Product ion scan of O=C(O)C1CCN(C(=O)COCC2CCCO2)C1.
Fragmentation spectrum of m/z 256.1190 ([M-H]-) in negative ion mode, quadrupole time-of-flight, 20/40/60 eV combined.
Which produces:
71.0499:2
74.0248:10
100.0765:7
101.0607:2
114.0567:20
128.0720:11
154.1240:3
158.0826:34
212.1295:57
256.1195:100
CCS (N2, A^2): 161.8
